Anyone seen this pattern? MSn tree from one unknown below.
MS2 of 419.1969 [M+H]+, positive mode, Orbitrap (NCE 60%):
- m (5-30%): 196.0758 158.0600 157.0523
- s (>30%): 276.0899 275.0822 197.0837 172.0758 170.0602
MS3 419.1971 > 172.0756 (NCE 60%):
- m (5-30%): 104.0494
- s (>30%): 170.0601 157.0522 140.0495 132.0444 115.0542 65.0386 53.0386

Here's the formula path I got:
C25H27N2O4+ -(C14H17NO3)-> C11H10NO+
What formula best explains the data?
C25H26N2O4
Structure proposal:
CCN1C(=CC=Cc2oc3ccccc3[n+]2CCCCCC(=O)[O-])Oc2ccccc21
Record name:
CY2
